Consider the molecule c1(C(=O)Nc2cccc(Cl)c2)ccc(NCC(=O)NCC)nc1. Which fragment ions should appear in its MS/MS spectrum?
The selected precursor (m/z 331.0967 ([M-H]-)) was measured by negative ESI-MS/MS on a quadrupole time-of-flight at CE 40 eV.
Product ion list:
107.060 / 21 [C6H7N2-]
126.012 / 60 [C6H5ClN-]
151.991 / 16 [C7H3ClNO-]
244.029 / 100 [C12H7ClN3O-]
258.043 / 22 [C13H9ClN3O-]
274.071 / 16
CCS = 194.3
